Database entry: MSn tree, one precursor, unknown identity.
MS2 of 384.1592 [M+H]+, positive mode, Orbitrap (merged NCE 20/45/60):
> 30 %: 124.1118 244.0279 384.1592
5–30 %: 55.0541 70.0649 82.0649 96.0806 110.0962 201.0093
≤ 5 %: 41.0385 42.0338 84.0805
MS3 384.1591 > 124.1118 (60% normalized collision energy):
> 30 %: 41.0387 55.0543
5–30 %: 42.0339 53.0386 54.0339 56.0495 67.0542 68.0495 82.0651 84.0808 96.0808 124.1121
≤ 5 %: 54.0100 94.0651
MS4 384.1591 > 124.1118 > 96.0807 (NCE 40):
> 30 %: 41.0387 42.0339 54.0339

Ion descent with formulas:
C17H26N3O5S+ -(C9H12N2O5S)-> C8H14N+ -(C2H4)-> C6H10N+
{"formula": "C17H25N3O5S", "class": "Benzenesulfonamides", "smiles": "C=CCN1CCCC1CNC(=O)c1cc(S(N)(=O)=O)cc(OC)c1OC", "name": "Veralipride"}
